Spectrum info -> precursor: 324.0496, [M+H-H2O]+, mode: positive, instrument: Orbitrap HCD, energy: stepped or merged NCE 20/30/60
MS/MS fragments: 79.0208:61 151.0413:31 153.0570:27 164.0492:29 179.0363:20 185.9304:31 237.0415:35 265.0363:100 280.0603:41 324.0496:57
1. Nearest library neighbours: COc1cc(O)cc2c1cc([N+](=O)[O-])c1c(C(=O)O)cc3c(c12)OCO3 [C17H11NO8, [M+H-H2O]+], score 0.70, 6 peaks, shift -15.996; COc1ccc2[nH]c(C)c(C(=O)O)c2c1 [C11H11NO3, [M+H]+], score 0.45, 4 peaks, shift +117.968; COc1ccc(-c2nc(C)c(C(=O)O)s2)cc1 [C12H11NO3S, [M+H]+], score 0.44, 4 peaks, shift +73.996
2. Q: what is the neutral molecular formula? C17H11NO7
3. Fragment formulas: 280.0603 C16H10NO4+, 265.0363 C15H7NO4+, 237.0415 C14H7NO3+
4. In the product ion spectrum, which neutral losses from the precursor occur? CO2 (carbon dioxide) to 280.0603
5. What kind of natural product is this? Alkaloids; Tyrosine alkaloids
6. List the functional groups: carboxylic acid, methoxy, nitro, benzene ring
7. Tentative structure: c12cccc(OC)c1cc([N+](=O)[O-])c1c(C(=O)O)cc3c(c12)OCO3
8. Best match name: Aristolochic acid
9. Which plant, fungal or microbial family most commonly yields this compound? Aristolochiaceae
